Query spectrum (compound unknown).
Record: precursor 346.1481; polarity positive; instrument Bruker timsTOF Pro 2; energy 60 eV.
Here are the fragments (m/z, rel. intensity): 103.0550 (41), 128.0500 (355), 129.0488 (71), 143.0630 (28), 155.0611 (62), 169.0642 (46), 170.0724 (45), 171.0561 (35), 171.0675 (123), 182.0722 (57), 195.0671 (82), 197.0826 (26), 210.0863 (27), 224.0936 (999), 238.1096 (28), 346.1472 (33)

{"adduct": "[M+H]+", "formula": "C17H17F2N5O", "rdbe": "11", "groups": "alcohol, aniline nitrogen, benzene ring, piperidine, pyrimidine", "smiles": "c1cccc(-c2cc(N3CCC(F)(F)C(CO)C3)n3ncnc3n2)c1", "name": "(4,4-difluoro-1-{5-phenyl-[1,2,4]triazolo[1,5-a]pyrimidin-7-yl}piperidin-3-yl)methanol"}
